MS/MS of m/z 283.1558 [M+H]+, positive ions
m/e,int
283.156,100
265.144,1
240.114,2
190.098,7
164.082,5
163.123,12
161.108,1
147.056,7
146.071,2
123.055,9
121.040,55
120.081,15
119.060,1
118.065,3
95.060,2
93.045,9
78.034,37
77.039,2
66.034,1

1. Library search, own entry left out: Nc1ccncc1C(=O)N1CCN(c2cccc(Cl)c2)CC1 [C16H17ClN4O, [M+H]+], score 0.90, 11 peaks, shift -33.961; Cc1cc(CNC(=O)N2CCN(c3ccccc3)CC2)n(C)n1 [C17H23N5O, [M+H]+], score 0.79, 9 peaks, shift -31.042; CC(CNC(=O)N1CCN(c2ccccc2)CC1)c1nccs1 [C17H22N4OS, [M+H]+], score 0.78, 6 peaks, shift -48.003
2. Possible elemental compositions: C16H18N4O (+1.6 ppm), C15H23ClN2O (-4.8 ppm), C9H15FN10 (+7.1 ppm), C11H24FN2O3P (-8.3 ppm), C12H24ClFN2O2 (-8.9 ppm); 18 CHNOPSFCl formulas within 10 ppm
3. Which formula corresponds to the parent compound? C16H18N4O
4. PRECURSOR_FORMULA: C16H19N4O+
5. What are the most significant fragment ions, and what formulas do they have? 121.040 C6H5N2O+; 120.081 C8H10N+; 78.034 C5H4N+
6. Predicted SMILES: Nc1ccncc1C(=O)N1CCN(c2ccccc2)CC1
7. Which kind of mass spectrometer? Bruker timsTOF Pro 2
8. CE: 20/40/60 eV combined
9. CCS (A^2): 171.9
